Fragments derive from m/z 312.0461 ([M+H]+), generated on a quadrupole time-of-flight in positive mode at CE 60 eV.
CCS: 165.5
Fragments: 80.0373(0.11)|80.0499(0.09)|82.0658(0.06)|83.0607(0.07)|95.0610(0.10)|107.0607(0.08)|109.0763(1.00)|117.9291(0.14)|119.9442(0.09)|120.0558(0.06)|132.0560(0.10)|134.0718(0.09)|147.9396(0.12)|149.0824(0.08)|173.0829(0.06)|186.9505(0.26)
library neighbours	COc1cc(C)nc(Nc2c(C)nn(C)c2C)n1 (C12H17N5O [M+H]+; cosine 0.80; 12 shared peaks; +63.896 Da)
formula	C11H14BrN5O
fragments	186.9505 C5H4BrN2O+; 109.0763 C6H9N2+; 95.0610 C5H7N2+; 80.0499 C5H6N+; 80.0373 C4H4N2+
smiles	n1c(Nc2c(C)nn(C)c2C)ncc(Br)c1OC
